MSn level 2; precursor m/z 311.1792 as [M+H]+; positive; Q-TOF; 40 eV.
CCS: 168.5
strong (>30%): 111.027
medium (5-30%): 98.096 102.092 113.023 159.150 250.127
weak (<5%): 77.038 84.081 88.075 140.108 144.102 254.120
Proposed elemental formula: C16H26N2O2S. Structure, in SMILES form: N1(CCO)C(C)CN(C(=O)CCc2ccc(C)s2)CC1C.
